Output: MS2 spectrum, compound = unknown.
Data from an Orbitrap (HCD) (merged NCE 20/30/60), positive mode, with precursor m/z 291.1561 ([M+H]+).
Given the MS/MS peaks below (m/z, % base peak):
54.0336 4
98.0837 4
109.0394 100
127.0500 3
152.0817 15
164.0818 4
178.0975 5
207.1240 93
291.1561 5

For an [M+H]+ ion, the uncharged species has mass 291.1561 - 1.0073 = 290.1488 Da.
10 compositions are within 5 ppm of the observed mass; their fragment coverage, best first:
C13H18N6O2 -1.0 ppm, 100%
C8H19ClN10 +1.9 ppm, 56%
C10H19FN6O3 -5.0 ppm, 55%
C13H26N2OS2 +0.6 ppm, 44%
C10H22ClF3N4 +1.1 ppm, 11%
best_formula=C13H18N6O2 ppm_error=-1.0 rdbe=8
Given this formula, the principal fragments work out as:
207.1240 C10H15N4O+, loss of C3H4N2O
178.0975 C9H12N3O+, loss of C4H7N3O
164.0818 C8H10N3O+, loss of C5H9N3O
152.0817 C7H10N3O+, loss of C6H9N3O
109.0394 C5H5N2O+, loss of C8H14N4O
98.0837 C5H10N2+, loss of C8H9N4O2
54.0336 C3H4N+, loss of C10H15N5O2
Structural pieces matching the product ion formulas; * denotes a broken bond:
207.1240 *CN1CCN(C(=O)c2ccnn2C)CC1
178.0975 *CCN(CC*)C(=O)c1ccnn1C
109.0394 *C(=O)c1ccnn1C
98.0837 *CN1CCN(*)CC1
The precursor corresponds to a C13H18N6O2 species with structure Cn1nccc1C(=O)N1CCN(Cc2noc(C)n2)CC1.
